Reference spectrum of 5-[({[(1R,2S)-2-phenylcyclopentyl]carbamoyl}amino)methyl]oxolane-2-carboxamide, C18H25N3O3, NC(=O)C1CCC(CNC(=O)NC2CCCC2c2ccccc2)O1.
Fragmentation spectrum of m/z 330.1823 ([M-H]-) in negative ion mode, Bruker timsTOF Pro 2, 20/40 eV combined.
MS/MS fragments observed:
143.082 ... 100 "C6H11N2O2-"
330.183 ... 23 "C18H24N3O3-"
186.086 ... 5 "C7H12N3O3-"
84.046 ... 5 "C4H6NO-"
285.159 ... 4 "C17H21N2O2-"
72.010 ... 2 "C2H2NO2-"
CCS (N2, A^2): 179.4
